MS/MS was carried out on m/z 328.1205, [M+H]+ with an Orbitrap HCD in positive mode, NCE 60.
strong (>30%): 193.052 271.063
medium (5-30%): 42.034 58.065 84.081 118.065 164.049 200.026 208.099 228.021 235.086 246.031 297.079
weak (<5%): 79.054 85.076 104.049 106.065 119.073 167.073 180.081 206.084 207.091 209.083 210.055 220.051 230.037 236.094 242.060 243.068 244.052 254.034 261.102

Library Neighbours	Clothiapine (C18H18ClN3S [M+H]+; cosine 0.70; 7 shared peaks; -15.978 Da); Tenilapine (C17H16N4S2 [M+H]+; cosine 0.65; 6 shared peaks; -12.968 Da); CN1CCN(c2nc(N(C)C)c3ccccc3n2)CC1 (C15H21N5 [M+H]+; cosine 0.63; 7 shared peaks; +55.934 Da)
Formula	C18H18ClN3O
Fragments	271.063 C15H12ClN2O+; 228.021 C13H7ClNO+; 193.052 C10H10ClN2+; 84.081 C5H10N+; 42.034 C2H4N+
Rdbe	11
Class	Dibenzoxazepines
Smiles	CN1CCN(C2=Nc3ccccc3Oc3ccc(Cl)cc32)CC1
Name	loxapine
